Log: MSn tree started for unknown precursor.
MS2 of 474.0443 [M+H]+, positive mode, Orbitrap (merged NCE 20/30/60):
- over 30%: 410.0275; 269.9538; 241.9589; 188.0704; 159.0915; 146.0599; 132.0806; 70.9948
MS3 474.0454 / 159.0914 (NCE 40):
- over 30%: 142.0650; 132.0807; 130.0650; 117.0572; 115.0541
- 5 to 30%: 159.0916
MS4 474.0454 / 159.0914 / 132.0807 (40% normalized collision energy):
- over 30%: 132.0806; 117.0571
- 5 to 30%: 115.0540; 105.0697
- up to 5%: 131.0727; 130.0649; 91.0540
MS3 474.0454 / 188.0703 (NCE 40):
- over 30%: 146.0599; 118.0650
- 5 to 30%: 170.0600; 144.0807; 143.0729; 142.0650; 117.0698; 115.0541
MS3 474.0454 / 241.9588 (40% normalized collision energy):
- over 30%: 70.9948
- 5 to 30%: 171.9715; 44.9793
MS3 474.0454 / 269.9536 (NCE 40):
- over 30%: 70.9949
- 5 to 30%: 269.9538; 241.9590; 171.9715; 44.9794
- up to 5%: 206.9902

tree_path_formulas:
C22H18Cl2N3O3S+, minus C12H7Cl2NO3S gives C10H11N2+, minus CHN gives C9H10N+
C22H18Cl2N3O3S+, minus C11H8Cl2N2OS gives C11H10NO2+
C22H18Cl2N3O3S+, minus C12H12N2O3 gives C10H6Cl2NS+
C22H18Cl2N3O3S+, minus C11H12N2O2 gives C11H6Cl2NOS+
- Formula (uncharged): C22H17Cl2N3O3S
- Assigned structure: O=C(Cc1csc(-c2c(Cl)cccc2Cl)n1)NC(Cc1c[nH]c2ccccc12)C(=O)O
